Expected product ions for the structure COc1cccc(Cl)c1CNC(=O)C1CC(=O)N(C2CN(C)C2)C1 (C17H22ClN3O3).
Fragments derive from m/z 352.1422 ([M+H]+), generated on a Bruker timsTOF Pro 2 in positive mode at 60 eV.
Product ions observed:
70.0653:10[C4H8N+] 89.0386:17[C7H5+] 90.0467:4[C7H6+] 91.0548:11[C7H7+] 96.0812:5[C6H10N+] 98.9997:5[C5H4Cl+] 125.0158:100[C7H6Cl+] 127.0315:5[C7H8Cl+] 155.0267:13[C8H8ClO+]
Collision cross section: 184.4
